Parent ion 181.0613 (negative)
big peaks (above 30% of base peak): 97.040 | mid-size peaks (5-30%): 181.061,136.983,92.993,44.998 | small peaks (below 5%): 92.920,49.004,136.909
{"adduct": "[M-H]-", "neutral_mass": "182.0691", "formula": "C8H10N2O3", "precursor_ion": "C8H9N2O3-", "smiles": "Cn1cc(OC2(C(=O)O)CC2)cn1", "instrument": "Orbitrap ID-X", "collision_energy": "stepped or merged NCE 20/30/60"}
